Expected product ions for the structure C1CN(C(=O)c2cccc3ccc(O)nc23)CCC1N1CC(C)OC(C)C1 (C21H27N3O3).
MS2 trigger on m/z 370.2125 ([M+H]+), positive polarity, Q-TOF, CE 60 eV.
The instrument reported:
89.039 : 153, 116.050 : 781, 144.045 : 223, 172.040 : 999
